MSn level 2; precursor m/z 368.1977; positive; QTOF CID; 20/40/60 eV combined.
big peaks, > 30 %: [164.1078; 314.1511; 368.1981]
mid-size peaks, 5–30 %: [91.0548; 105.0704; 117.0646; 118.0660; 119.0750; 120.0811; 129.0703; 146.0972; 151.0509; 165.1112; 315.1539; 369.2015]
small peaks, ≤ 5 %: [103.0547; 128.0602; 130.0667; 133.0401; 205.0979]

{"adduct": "[M+H]+", "neutral_mass": "367.1896", "candidate_formulas": "C21H25N3O3 (+2.3 ppm), C12H30N7O2PS (-4.1 ppm), C17H31ClFNO4 (-5.8 ppm); 46 CHNOPSFCl formulas within 10 ppm", "formula": "C21H25N3O3", "fragments": "314.1511 C17H20N3O3+, 164.1078 C10H14NO+, 151.0509 C7H7N2O2+, 146.0972 C10H12N+, 129.0703 C10H9+, 120.0811 C8H10N+, 119.0750 C8H9N+, 105.0704 C8H9+", "smiles": "O=C(NCc1ccnc(OCC2CC2)c1)N1CCOC(c2ccccc2)C1", "name": "N-{[2-(cyclopropylmethoxy)pyridin-4-yl]methyl}-2-phenylmorpholine-4-carboxamide"}
